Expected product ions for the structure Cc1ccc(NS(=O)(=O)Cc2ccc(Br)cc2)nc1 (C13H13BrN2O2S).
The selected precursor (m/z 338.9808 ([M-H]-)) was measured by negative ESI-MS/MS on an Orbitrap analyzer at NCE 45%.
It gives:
strong (>30%): 106.0529 170.0146 78.9183
medium (5-30%): 105.0451 176.0274
